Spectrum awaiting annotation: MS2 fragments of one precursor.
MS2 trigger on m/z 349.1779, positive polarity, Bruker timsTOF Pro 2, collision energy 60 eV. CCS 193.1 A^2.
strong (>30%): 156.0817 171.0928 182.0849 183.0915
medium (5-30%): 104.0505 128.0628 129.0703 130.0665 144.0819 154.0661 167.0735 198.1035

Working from [M+H]+: M = 349.1779 - 1.0073 = 348.1706 Da.
There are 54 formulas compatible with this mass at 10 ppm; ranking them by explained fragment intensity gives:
C16H21FN6O2 -1.1 ppm, 100%
C19H20N6O +2.2 ppm, 100%
C17H25N4O2P -2.6 ppm, 100%
C18H24N2O5 +6.0 ppm, 100%
Candidates C19H20N6O and C18H24N2O5 explain the spectrum equally; C19H20N6O is correct (+2.2 ppm, RDBE 13).
Assign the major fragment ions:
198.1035 C12H12N3+, loss of C7H9N3O
183.0915 C12H11N2+, loss of C7H10N4O
182.0849 C12H10N2+, loss of C7H11N4O
171.0928 C11H11N2+, loss of C8H10N4O
167.0735 C12H9N+, loss of C7H12N5O
156.0817 C11H10N+, loss of C8H11N5O
154.0661 C11H8N+, loss of C8H13N5O
The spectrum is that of 1-cyclobutyl-4-{1-phenyl-1H,4H,5H,6H,7H-imidazo[4,5-c]pyridine-5-carbonyl}-1H-1,2,3-triazole, C19H20N6O, SMILES O=C(c1cn(C2CCC2)nn1)N1CCc2c(ncn2-c2ccccc2)C1.
